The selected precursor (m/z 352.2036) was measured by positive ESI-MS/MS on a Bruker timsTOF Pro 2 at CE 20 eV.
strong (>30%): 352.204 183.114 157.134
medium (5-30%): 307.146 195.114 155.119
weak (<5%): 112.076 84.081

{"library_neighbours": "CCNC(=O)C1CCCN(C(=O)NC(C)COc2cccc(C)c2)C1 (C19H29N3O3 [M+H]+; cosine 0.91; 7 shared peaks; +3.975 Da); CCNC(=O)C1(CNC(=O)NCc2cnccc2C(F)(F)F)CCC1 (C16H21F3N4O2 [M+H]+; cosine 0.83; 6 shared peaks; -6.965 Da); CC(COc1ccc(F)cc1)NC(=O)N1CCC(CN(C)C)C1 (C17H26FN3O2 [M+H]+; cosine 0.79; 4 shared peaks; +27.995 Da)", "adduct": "[M+H]+", "formula": "C18H26FN3O3", "precursor_ion": "C18H27FN3O3+", "fragments": "307.146 C16H20FN2O3+; 157.134 C8H17N2O+; 155.119 C8H15N2O+; 112.076 C6H10NO+; 84.081 C5H10N+", "neutral_losses": "C2H7N (dimethylamine or ethylamine) to 307.146", "diagnostic_ions": "84.081 = tetrahydropyridinium (piperidine type)", "smiles": "CCNC(=O)C1CCCN(C(=O)NC(C)COc2ccc(F)cc2)C1"}
